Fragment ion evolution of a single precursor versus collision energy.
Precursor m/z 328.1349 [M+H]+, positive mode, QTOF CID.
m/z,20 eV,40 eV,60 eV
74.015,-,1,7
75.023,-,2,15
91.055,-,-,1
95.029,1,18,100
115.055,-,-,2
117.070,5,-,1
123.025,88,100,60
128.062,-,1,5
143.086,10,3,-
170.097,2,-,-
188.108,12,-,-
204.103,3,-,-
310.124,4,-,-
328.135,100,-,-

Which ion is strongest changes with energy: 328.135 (C19H19FNO3+) at the low end, 95.029 (C6H4F+) at the high end.
{"fragments": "123.025 C7H4FO+, 95.029 C6H4F+, 75.023 C6H3+", "formula": "C19H18FNO3", "smiles": "O=C(O)c1ccccc1C1CCN(C(=O)c2ccc(F)cc2)CC1"}
